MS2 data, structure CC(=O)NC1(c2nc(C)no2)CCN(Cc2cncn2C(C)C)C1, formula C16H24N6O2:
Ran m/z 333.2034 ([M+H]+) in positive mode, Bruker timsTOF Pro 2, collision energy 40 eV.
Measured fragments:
- MAJOR (over 30%): 81.0459 [C4H5N2+],123.0926 [C7H11N2+],127.0877 [C6H11N2O+],164.0825 [C8H10N3O+],211.1196 [C9H15N4O2+]
- MODERATE (5 to 30%): 85.0772,98.0607 [C5H8NO+],108.0454 [C6H6NO+],111.0926 [C6H11N2+],152.0836 [C7H10N3O+],169.1094 [C7H13N4O+],182.0933 [C8H12N3O2+],223.1194 [C10H15N4O2+]
- MINOR (up to 5%): 69.0460 [C3H5N2+],126.0669 [C5H8N3O+]
